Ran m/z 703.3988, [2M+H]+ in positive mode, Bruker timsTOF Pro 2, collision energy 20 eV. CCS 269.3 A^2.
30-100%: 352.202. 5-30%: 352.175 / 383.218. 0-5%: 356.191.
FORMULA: C21H25N3O2
PRECURSOR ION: C42H51N6O4+
